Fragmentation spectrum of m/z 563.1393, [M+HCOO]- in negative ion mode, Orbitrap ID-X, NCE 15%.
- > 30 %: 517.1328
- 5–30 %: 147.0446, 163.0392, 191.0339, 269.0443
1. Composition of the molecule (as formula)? C25H26O12
2. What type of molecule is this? Phenylpropanoids and polyketides / Cinnamic acids and derivatives
3. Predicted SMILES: C12C3=COC(OC4OC(CO)C(O)C(O)C4O)C1C(COC(=O)C=Cc1ccc(O)cc1)=CC2OC3=O
4. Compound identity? 10-O-Coumaroyl-10-O-deacetylasperuloside
5. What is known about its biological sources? Daphniphyllum himalense, Daphniphyllum himalaense, Daphniphyllum angustifolium
